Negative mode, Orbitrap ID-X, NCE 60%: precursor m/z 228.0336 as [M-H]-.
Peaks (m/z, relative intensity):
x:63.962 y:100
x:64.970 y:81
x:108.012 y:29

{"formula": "C9H11NO4S", "smiles": "CN(C)S(=O)(=O)c1cccc(C(=O)O)c1"}
